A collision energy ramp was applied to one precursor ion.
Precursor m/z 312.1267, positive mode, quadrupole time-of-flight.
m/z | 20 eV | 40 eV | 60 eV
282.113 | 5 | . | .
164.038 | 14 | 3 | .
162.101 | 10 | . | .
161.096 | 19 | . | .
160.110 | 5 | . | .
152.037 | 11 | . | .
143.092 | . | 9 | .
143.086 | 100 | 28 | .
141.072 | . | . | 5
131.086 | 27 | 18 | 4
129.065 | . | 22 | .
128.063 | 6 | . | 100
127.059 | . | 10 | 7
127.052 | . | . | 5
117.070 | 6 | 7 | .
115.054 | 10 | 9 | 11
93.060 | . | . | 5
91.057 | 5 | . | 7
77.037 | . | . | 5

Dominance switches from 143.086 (C11H11+) to 128.063 (C10H8+) across the collision energy range.
- Fragmented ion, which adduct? [M+H]+
- Main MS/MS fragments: 164.038 C5H10NO3S+, 161.096 C11H13O+, 152.037 C4H10NO3S+, 143.086 C11H11+, 131.086 C10H11+, 128.063 C10H8+, 115.054 C9H7+
- Neutral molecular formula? C15H21NO4S
- Deduced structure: CCS(=O)(=O)CC(=O)NCC1CCOC1c1ccccc1
